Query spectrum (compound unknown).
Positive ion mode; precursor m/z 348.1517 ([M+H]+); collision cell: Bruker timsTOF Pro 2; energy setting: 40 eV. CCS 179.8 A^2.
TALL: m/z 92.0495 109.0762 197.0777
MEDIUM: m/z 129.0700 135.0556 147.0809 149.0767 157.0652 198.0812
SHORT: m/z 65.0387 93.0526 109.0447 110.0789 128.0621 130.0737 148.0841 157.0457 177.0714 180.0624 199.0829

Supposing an [M+H]+ ion, M works out to 348.1517 - 1.0073 = 347.1444 Da.
61 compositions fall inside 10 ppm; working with C18H19F2N3O2 (-0.3 ppm; RDBE 10).
Explaining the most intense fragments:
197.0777 C11H11F2O+, loss of C7H9N3O
149.0767 C10H10F+, loss of C8H10FN3O2
147.0809 C10H11O+, loss of C8H9F2N3O
135.0556 C7H7N2O+, loss of C11H13F2NO
129.0700 C10H9+, loss of C8H11F2N3O2
109.0762 C6H9N2+, loss of C12H11F2NO2
92.0495 C6H6N+, loss of C12H14F2N2O2
Structural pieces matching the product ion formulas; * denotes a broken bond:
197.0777 *C1CCCc2cc(OC(F)F)ccc21
147.0809 *Oc1ccc2c(c1)CCCC2*
135.0556 *C(=O)NCc1ccccn1
129.0700 *c1ccc2c(c1)CCCC2*
The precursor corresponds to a C18H19F2N3O2 species with structure O=C(NCc1ccccn1)NC1CCCc2cc(OC(F)F)ccc21.
